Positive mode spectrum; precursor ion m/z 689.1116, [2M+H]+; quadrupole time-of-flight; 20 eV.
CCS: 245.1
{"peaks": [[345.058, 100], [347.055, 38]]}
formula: C13H14ClFN4O2S
fragments: 345.058 C13H15ClFN4O2S+
rdbe: 8
